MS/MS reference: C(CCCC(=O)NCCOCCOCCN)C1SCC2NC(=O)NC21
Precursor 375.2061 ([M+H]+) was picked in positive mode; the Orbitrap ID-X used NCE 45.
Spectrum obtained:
strong (>30%): 227.0851 [C10H15N2O2S+] 270.1273 [C12H20N3O2S+]
medium (5-30%): 44.0495 [C2H6N+] 88.0756 [C4H10NO+] 106.0861 [C4H12NO2+] 149.1284 [C6H17N2O2+] 166.0685 [C9H12NS+] 226.1011 [C10H16N3OS+]
weak (<5%): 123.0262 [C7H7S+] 132.1017 [C6H14NO2+] 209.0744 [C10H13N2OS+] 375.2062 [C16H31N4O4S+]
